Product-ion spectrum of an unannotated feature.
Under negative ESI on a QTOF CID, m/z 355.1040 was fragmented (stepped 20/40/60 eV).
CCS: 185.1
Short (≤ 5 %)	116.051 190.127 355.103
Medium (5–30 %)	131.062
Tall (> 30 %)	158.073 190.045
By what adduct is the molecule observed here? [M-H]-
Exact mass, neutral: 356.1107
Which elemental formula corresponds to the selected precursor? C18H16FN4OS-
Q: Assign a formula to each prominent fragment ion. 190.045 C9H8N3S-; 158.073 C9H8N3-
Any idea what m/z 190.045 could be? C9H8N3S-
Anyone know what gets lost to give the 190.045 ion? C9H8FNO
Q: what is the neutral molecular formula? C18H17FN4OS
Number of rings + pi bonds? 12
Functional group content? amide; thioether; benzene ring; aryl fluoride
Annotation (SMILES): Cc1ccccc1-n1cnnc1SCCC(=O)Nc1ccccc1F
Identify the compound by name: N-(2-fluorophenyl)-3-{[4-(2-methylphenyl)-4H-1,2,4-triazol-3-yl]sulfanyl}propanamide
